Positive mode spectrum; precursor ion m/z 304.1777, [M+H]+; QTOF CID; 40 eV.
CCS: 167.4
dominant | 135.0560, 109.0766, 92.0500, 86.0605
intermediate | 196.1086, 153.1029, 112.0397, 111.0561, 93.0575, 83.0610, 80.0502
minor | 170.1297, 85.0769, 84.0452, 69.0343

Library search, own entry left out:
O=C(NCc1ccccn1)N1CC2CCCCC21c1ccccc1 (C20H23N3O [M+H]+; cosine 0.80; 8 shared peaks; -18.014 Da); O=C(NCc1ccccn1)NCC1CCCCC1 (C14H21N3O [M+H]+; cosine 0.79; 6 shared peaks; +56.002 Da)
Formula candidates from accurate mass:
C15H21N5O2 (+3.0 ppm), C15H29NOS2 (+4.5 ppm), C10H21F4N5O (+7.3 ppm), C10H19F2N9 (-9.0 ppm), C12H22F5N3 (-9.8 ppm); 15 CHNOPSFCl formulas within 10 ppm
Molecular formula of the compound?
C15H21N5O2
Q: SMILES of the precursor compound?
N(CCCc1nc(C(C)C)no1)C(=O)NCc1cccnc1
